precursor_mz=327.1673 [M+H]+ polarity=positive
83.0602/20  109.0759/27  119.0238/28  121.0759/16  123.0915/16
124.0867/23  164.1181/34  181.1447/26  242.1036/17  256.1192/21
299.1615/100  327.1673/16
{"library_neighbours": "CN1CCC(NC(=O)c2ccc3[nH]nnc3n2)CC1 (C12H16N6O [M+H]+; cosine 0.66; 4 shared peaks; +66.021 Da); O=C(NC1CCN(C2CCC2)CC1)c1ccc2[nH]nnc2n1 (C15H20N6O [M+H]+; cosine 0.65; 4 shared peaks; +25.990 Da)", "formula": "C15H18N8O", "fragments": "181.1447 C9H17N4+, 164.1181 C9H14N3+, 124.0867 C6H10N3+, 123.0915 C7H11N2+, 121.0759 C7H9N2+, 109.0759 C6H9N2+, 83.0602 C4H7N2+", "smiles": "CN1CC(NC(=O)c2ccn3nnnc3c2)C(c2cncn2C)C1", "instrument": "Orbitrap ID-X, MSn scans merged into one pseudo-MS2", "collision_energy": "merged NCE 15/20/40/60"}
